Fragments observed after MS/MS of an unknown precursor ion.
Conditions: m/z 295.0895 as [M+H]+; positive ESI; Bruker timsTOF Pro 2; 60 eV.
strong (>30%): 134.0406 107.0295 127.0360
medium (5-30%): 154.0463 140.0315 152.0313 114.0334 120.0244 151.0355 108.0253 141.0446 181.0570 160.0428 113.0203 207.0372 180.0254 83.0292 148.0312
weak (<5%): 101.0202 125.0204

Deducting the [M+H]+ adduct from the precursor gives 295.0895 - 1.0073 = 294.0822 Da.
Taking C14H12F2N2O3 from the 50 candidates at 10 ppm (+2.1 ppm error, RDBE 9).
Fragment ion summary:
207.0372 C10H5F2N2O+, loss of C4H8O2
181.0570 C9H7F2N2+, loss of C5H6O3
160.0428 C9H5FN2+, loss of C5H8FO3
141.0446 C9H5N2+, loss of C5H8F2O3
113.0203 C6H3F2+, loss of C8H10N2O3
Cleaved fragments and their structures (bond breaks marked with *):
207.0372 *C(=O)c1c[nH]nc1-c1c(F)cccc1F
181.0570 *c1c[nH]nc1-c1c(F)cccc1F
113.0203 *c1c(F)cccc1F
With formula C14H12F2N2O3, the structure that explains the spectrum is O=C(OC1CCOC1)c1c[nH]nc1-c1c(F)cccc1F.
